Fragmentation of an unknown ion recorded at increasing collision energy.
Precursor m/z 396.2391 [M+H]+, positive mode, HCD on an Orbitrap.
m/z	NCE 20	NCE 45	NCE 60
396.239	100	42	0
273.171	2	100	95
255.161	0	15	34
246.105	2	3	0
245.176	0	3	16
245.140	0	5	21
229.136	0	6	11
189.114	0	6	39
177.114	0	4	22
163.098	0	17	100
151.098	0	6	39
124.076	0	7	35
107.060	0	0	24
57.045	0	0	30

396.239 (C22H30N5O2+) rules the low-energy spectrum, and 163.098 (C8H11N4+) rules the high-energy one.
Top-ranked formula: C22H29N5O2
Give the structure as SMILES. COc1cccc(NC(=O)CCC2CCN(c3cc(NC4CC4)ncn3)CC2)c1
